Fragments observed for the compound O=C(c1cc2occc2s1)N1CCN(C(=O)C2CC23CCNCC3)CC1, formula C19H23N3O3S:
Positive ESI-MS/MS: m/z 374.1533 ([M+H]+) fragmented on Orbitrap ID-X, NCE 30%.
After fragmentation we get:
strong (>30%): 109.0653 [C7H9O+] 138.0919 [C8H12NO+] 150.9855 [C7H3O2S+] 237.0708
medium (5-30%): 191.0573 227.1070 345.1290 [C18H21N2O3S+] 374.1559 [C19H24N3O3S+]
